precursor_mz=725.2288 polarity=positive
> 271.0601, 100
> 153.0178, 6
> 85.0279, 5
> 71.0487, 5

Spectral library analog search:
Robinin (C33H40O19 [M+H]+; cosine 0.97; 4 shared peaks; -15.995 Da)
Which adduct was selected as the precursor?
[M+H]+
Top-ranked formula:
C33H40O18
Formula, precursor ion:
C33H41O18+
Neutral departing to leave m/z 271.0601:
C18H30O13
What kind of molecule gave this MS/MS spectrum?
Phenylpropanoids and polyketides > Flavonoids > Flavonoid glycosides
Classification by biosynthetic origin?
Shikimates and Phenylpropanoids; Flavonoids; Flavones
Inferred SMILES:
CC1OC(OCC2OC(Oc3cc(O)c4c(=O)cc(-c5ccc(O)cc5)oc4c3)C(OC3OC(C)C(O)C(O)C3O)C(O)C2O)C(O)C(O)C1O
Putative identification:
Ligustroflavone
Occurs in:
Ligustrum vulgare
Instrument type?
Orbitrap ID-X
Collision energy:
NCE 60%
